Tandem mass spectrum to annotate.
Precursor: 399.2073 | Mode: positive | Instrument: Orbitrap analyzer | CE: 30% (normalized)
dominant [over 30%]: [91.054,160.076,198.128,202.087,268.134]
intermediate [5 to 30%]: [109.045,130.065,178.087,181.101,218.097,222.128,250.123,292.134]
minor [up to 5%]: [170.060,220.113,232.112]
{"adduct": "[M+H]+", "formula": "C26H26N2O2", "groups": "ester, methoxy, tertiary amine, benzene ring, indole", "name": "TRPM8 antagonist 2", "smiles": "c1ccccc1CN(Cc1ccccc1)C(Cc1c[nH]c2ccccc12)C(=O)OC"}
